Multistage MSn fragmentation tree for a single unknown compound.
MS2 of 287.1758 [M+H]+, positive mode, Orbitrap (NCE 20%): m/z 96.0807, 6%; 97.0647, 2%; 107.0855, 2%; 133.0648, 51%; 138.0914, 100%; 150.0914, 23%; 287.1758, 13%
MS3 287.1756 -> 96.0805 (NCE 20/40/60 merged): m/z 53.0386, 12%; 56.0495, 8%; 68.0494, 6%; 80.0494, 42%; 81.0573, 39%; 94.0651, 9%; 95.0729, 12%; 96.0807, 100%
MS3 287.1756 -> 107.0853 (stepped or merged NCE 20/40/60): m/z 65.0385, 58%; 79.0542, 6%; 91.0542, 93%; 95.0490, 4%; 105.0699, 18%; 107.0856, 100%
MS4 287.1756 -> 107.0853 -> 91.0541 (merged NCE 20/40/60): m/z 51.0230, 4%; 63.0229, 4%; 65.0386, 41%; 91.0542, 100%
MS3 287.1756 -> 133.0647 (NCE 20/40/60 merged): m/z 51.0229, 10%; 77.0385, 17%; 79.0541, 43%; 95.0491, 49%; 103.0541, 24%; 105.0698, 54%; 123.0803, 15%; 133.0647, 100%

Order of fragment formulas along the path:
C17H23N2O2+ -(C11H13NO2)-> C6H10N+
C17H23N2O2+ -(C9H12N2O2)-> C8H11+ -(CH4)-> C7H7+
C17H23N2O2+ -(C8H14N2O)-> C9H9O+
- what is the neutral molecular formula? C17H22N2O2
- Structure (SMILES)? CCC(NC(=O)c1ccc(C)cc1C)c1c(C)noc1C
